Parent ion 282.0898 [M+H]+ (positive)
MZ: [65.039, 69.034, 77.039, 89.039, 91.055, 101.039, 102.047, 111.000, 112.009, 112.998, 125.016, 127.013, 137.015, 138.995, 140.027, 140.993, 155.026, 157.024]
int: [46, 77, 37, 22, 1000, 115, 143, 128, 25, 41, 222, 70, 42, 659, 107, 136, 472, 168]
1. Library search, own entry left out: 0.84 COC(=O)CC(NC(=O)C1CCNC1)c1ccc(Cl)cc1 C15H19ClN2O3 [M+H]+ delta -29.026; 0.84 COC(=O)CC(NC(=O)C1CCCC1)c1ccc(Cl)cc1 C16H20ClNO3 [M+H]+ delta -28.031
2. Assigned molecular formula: C14H16ClNO3
3. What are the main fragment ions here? 155.026 C8H8ClO+, 125.016 C7H6Cl+, 111.000 C6H4Cl+, 102.047 C8H6+, 91.055 C7H7+
4. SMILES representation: C(=O)(CC(NC(=O)C1CC1)c1ccc(Cl)cc1)OC
5. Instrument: Bruker timsTOF Pro 2
6. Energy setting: 60 eV
7. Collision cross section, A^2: 165.2
